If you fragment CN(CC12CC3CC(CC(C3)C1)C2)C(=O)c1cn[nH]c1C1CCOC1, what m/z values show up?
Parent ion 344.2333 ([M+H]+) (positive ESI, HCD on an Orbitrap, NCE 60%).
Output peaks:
m/z	67.0540	79.0540	81.0696	91.0540	92.0492	93.0696	107.0853	109.0758	119.0602	121.1010	135.0551	137.0708	147.0552	149.1324	165.0659	180.1749
Abundance	15	11	27	4	14	44	28	6	77	14	4	21	18	100	12	60
ion	-	C6H7+	C6H9+	-	C6H6N+	C7H9+	C8H11+	C6H9N2+	C7H7N2+	C9H13+	C7H7N2O+	C7H9N2O+	C8H7N2O+	C11H17+	C8H9N2O2+	C12H22N+
